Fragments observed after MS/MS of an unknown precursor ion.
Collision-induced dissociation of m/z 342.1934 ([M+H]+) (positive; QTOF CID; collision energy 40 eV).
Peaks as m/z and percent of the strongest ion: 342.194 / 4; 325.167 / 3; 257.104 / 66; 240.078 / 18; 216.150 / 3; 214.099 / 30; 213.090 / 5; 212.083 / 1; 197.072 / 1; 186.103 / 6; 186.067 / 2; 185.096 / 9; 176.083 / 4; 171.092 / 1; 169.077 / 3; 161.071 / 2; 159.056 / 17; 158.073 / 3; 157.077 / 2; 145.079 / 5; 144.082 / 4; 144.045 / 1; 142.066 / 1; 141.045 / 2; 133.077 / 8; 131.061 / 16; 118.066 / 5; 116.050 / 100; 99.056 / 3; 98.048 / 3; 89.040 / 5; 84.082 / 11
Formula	C18H23N5O2
Smiles	C1CCN(Cc2cccc(-c3noc(C4(NC(N)=O)CC4)n3)c2)CC1
